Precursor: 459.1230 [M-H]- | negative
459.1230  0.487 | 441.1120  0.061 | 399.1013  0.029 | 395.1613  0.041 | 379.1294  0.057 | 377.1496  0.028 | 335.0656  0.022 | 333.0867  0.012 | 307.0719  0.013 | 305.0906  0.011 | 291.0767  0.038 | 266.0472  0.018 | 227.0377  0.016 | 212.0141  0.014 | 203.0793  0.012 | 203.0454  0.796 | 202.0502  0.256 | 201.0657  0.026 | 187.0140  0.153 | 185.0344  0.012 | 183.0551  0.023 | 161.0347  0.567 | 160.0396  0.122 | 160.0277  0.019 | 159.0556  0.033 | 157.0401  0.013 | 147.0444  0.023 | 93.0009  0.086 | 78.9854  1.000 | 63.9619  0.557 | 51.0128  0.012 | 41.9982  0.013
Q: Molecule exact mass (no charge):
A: 460.1304
Q: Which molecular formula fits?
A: C22H24N2O7S
Q: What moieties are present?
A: amide; imide; sulfone; methoxy; benzene ring
Q: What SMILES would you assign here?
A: CCOc1cc(C(CS(C)(=O)=O)N2C(=O)c3cccc(NC(C)=O)c3C2=O)ccc1OC
Q: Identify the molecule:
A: Apremilast
Q: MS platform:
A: Orbitrap ID-X
Q: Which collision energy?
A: stepped or merged NCE 20/30/60
